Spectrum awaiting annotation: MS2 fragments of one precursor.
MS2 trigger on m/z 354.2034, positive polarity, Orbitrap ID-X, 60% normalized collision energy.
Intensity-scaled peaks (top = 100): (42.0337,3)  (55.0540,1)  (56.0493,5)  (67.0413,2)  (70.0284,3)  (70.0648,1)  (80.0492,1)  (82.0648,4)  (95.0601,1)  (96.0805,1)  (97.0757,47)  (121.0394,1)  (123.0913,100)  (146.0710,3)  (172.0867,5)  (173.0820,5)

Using [M+H]+, the arithmetic 354.2034 - 1.0073 gives 353.1961 Da for M.
19 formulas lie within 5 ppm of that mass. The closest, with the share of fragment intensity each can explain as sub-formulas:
C18H31N3S2 +0.5 ppm, 93%
C18H23N7O -0.8 ppm, 100%
C17H27N3O5 +3.0 ppm, 95%
C15H24FN7O2 -4.0 ppm, 100%
Fragment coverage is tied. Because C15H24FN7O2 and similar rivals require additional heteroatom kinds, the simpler C18H23N7O is chosen (-0.8 ppm; RDBE 11).
Assigned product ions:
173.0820 C9H9N4+, loss of C9H15N3O
172.0867 C10H10N3+, loss of C8H14N4O
123.0913 C7H11N2+, loss of C11H13N5O
97.0757 C5H9N2+, loss of C13H15N5O
82.0648 C5H8N+, loss of C13H16N6O
56.0493 C3H6N+, loss of C15H18N6O
Putative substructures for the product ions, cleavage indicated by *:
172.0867 *CCN(CC*)c1ccc(C#N)cn1
123.0913 *C(C)c1cnn(C)c1C
97.0757 *c1cnn(C)c1C
Hit: 4-(5-cyanopyridin-2-yl)-N-[1-(1,5-dimethyl-1H-pyrazol-4-yl)ethyl]piperazine-1-carboxamide, C18H23N7O, Cc1c(C(C)NC(=O)N2CCN(c3ccc(C#N)cn3)CC2)cnn1C
